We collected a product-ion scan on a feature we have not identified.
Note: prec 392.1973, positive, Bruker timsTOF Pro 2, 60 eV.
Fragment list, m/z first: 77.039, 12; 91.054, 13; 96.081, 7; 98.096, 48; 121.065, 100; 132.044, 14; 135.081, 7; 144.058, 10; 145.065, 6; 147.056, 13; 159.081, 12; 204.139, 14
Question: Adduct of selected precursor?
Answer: [M+H]+
Question: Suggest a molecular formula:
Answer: C23H25N3O3
Question: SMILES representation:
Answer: COc1ccc(C2CCCCCN2C(=O)Cn2ncc(=O)c3ccccc32)cc1
